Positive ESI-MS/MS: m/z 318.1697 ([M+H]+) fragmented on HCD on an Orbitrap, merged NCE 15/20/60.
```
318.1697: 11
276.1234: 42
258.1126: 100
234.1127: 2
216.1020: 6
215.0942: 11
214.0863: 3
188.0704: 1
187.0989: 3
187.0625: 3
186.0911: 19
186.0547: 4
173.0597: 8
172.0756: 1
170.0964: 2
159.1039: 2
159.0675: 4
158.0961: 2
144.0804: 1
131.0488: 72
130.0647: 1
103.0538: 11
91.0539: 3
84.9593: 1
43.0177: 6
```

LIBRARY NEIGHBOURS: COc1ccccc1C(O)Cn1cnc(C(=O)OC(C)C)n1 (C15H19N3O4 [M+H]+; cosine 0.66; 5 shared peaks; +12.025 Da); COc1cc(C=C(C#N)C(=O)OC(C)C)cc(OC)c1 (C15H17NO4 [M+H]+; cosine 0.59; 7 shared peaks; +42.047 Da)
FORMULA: C18H23NO4
GROUPS: lactam; ketone; benzene ring
SMILES: CC(=O)C1=C(O)C(=O)N(CCCOC(C)C)C1c1ccccc1
